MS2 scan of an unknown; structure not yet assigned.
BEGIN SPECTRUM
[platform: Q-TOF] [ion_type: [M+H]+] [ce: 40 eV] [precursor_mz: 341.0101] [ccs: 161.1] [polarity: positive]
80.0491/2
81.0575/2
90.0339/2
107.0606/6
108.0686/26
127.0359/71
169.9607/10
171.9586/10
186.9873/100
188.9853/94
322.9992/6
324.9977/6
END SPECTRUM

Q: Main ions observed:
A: 322.9992 C14H10BrF2N2+, 127.0359 C7H5F2+, 108.0686 C6H8N2+, 107.0606 C6H7N2+
Q: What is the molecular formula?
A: C14H11BrF2N2O
Q: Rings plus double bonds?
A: 9
Q: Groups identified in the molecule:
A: amide, benzene ring, pyridine, aryl fluoride, aryl bromide
Q: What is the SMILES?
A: Cc1cnc(NC(=O)Cc2cccc(F)c2F)c(Br)c1
Q: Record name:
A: N-(3-bromo-5-methylpyridin-2-yl)-2-(2,3-difluorophenyl)acetamide
